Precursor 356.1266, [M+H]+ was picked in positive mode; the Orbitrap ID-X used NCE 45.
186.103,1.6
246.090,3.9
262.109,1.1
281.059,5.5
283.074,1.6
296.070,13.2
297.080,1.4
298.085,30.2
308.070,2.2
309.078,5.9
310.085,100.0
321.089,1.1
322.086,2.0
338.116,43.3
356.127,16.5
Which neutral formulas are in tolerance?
C18H18ClN5O (-1.9 ppm), C10H20Cl2FN9 (-2.7 ppm), C23H17NO3 (-4.3 ppm), C12H23Cl2N5O3 (+4.3 ppm), C19H21N3S2 (+4.6 ppm); 39 CHNOPSFCl formulas within 5 ppm
What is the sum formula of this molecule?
C18H18ClN5O
Peak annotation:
338.116 C18H17ClN5+; 310.085 C16H13ClN5+; 298.085 C15H13ClN5+; 296.070 C15H11ClN5+; 281.059 C15H10ClN4+
In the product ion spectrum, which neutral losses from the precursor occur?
H2O (water) to 338.116
Resolved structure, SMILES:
OCCCNc1cc(-c2ccnc(Nc3cccc(Cl)c3)n2)ccn1
